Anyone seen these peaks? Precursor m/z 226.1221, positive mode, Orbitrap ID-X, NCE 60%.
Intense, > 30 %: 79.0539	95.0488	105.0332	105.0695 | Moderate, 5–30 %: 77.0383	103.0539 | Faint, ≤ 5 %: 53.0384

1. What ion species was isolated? [M+H]+
2. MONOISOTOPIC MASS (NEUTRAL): 225.1154
3. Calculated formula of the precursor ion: C15H16NO+
4. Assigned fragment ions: 105.0695 C8H9+, 105.0332 C7H5O+, 103.0539 C8H7+, 79.0539 C6H7+, 77.0383 C6H5+
5. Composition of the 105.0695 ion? C8H9+
6. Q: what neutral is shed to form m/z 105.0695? C7H7NO
7. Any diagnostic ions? 105.0332 = benzoyl; 77.0383 = phenyl
8. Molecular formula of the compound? C15H15NO
9. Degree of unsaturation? 9
10. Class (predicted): Benzene and substituted derivatives
11. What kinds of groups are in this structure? amide, benzene ring
12. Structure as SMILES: O=C(NCCc1ccccc1)c1ccccc1
13. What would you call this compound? N-phenethylbenzamide
